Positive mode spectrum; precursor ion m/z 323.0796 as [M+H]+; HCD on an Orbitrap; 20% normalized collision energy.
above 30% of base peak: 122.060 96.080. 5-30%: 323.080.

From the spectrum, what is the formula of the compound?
C15H15ClN2O4
Structure, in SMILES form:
Cc1cc(C(=O)Nc2ccc(OCC(=O)O)c(Cl)c2)c(C)[nH]1
